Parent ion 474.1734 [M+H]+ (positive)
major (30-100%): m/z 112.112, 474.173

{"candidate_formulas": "C28H27NO4S (+0.1 ppm), C29H23N5S (-2.7 ppm), C29H28FNS2 (+3.0 ppm), C21H30ClFN3O4P (+3.1 ppm); 130 CHNOPSFCl formulas within 5 ppm", "formula": "C28H27NO4S", "precursor_ion": "C28H28NO4S+", "class": "Organic oxygen compounds > Organooxygen compounds > Carbonyl compounds", "name": "raloxifene", "smiles": "O=C(c1ccc(OCCN2CCCCC2)cc1)c1c(-c2ccc(O)cc2)sc2cc(O)ccc12", "instrument": "Orbitrap ID-X", "collision_energy": "NCE 20%"}
